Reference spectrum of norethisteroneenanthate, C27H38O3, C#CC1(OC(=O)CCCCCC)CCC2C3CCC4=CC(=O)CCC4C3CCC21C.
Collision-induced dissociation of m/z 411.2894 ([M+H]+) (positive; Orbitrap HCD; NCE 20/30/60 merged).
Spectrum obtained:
<peaks>
85.1008 = 74% C6H13+
91.0538 = 59% C7H7+
109.0644 = 59% C7H9O+
113.0956 = 52% C7H13O+
119.0851 = 48% C9H11+
281.1899 = 100% C20H25O+
411.2879 = 100% C27H39O3+
</peaks>
